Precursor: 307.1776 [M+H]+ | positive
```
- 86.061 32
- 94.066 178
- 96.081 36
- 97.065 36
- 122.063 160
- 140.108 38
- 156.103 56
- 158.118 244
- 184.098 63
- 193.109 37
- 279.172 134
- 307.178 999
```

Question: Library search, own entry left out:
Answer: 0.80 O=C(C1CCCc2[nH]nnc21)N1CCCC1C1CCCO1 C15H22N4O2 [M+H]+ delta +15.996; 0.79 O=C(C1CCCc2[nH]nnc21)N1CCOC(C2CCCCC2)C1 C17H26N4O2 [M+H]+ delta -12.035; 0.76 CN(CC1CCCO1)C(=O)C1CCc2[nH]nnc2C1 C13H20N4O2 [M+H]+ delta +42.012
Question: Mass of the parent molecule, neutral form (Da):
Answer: 306.1692
Question: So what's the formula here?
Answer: C15H22N4O3
Question: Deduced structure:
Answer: O=C(C1CCCc2[nH]nnc21)N1CCOCC1C1CCCO1
Question: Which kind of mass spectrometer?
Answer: Bruker timsTOF Pro 2
Question: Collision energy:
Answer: 20/40/60 eV combined
